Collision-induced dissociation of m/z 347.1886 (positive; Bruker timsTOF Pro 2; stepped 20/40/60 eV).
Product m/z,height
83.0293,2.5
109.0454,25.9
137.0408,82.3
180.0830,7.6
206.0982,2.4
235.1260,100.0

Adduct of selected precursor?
[M+H]+
Anyone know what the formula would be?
C18H23FN4O2
Output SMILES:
C(=O)(c1ccc(C)c(F)c1)N1CCN(Cc2nc(CCC)no2)CC1
